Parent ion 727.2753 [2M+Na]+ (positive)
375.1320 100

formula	C20H20N2O4
instrument	Bruker timsTOF Pro 2
collision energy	20 eV
ccs	270.8
